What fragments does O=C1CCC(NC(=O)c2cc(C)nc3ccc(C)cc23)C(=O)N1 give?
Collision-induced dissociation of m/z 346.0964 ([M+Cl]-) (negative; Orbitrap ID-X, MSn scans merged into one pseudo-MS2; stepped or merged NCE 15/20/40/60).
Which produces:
(41.9983, 25) CNO-;(82.0297, 16) C4H4NO-;(110.0248, 2) C5H4NO2-;(128.0353, 9);(153.0306, 3) C6H5N2O3-;(156.0818, 22) C11H10N-;(199.0876, 3) C12H11N2O-;(239.1188, 6) C15H15N2O-;(267.1137, 3) C16H15N2O2-;(310.1197, 100) C17H16N3O3-
